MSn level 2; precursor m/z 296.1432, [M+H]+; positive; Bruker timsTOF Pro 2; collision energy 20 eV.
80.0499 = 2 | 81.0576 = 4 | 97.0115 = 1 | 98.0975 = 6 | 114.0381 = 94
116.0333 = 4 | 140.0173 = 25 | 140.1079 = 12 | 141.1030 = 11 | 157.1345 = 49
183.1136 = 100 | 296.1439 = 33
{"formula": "C14H21N3O2S", "fragments": "183.1136 C9H15N2O2+; 157.1345 C8H17N2O+; 114.0381 C5H8NS+", "groups": "amide; urea; piperidine; thiophene", "smiles": "CC(=O)N1CCC(CNC(=O)Nc2ccc(C)s2)CC1"}
